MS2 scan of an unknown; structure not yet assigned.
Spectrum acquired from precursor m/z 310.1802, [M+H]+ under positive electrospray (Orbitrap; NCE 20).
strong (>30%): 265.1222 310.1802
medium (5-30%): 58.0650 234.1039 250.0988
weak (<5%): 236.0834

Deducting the [M+H]+ adduct from the precursor gives 310.1802 - 1.0073 = 309.1729 Da.
Q: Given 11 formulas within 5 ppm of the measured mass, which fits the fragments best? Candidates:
C20H23NO2 +0.1 ppm, 100%
C11H25FN5O2P -0.2 ppm, 99%
C12H25ClFN5O -0.8 ppm, 96%
C10H21F2N7O2 +1.4 ppm, 100%
C12H27N3O4S +2.3 ppm, 96%
Equal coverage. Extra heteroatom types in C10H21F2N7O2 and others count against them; C20H23NO2 stands (+0.1 ppm, RDBE 10).
Breaking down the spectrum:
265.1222 C18H17O2+, loss of dimethylamine or ethylamine (C2H7N)
250.0988 C17H14O2+, loss of C3H10N
234.1039 C17H14O+, loss of C3H10NO
58.0650 C3H8N+, loss of C17H16O2; dimethyliminium
Spectrum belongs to Atherosperminine (C20H23NO2); structure given as COc1cc(CCN(C)C)c2ccc3ccccc3c2c1OC.
Classify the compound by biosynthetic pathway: Alkaloids; Tyrosine alkaloids
Usual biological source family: Annonaceae
